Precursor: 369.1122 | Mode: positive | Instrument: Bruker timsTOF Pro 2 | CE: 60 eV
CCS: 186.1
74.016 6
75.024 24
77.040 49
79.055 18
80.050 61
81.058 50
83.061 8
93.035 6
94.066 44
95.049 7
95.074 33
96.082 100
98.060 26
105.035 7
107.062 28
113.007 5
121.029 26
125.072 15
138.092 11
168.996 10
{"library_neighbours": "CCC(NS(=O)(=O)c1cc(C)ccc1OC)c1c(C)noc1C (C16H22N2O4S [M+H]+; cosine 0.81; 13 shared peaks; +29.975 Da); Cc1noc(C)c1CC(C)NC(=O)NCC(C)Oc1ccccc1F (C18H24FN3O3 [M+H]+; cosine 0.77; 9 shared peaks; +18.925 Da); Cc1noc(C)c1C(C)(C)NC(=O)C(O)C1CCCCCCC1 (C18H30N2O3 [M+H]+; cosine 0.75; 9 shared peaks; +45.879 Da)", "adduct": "[M+H]+", "neutral_mass": "368.1042", "formula": "C16H20N2O6S", "diagnostic_ions": "77.040 = phenyl", "smiles": "CCC(NS(=O)(=O)c1ccc(C(=O)O)cc1OC)c1c(C)noc1C"}
